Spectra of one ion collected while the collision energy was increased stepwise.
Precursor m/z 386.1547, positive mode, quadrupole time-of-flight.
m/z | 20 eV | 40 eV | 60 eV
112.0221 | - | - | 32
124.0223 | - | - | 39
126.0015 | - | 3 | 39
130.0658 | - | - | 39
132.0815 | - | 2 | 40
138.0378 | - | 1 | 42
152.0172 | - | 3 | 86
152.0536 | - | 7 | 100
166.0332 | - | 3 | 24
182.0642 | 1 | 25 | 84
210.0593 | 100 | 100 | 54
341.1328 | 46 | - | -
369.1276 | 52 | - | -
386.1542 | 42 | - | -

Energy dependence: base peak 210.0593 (C10H12NO2S+) at low CE -> 152.0536 (C8H10NS+) at high CE.
Q: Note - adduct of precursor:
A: [M+H]+
Q: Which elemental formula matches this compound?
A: C20H23N3O3S
Q: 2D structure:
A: Cc1nc(C2CCCOC2)sc1C(=O)N1Cc2ccccc2CC1C(N)=O
